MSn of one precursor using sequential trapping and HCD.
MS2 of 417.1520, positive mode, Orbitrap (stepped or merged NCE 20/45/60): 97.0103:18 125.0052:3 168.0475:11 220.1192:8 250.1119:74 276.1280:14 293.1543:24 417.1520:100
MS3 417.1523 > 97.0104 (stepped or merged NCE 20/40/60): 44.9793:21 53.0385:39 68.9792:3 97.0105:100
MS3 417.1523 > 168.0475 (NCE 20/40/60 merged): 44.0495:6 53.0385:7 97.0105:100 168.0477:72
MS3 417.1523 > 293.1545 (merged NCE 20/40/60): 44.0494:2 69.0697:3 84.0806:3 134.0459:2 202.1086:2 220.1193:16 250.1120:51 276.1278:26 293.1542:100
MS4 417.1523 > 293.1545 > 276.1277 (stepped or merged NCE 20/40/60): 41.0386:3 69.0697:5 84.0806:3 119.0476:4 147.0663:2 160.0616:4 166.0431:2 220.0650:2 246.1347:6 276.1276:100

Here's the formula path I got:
C19H25N6OS2+ -(C14H20N6OS)-> C5H5S+
C19H25N6OS2+ -(C11H15N5S)-> C8H10NOS+
C19H25N6OS2+ -(C6H4OS)-> C13H21N6S+ -(H3N)-> C13H18N5S+
Question: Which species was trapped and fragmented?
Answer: [M+H]+
Question: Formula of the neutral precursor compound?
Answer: C19H24N6OS2
Question: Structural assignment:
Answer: CSc1nc(N2CCCCC2)c2cnn(CCNC(=O)Cc3cccs3)c2n1
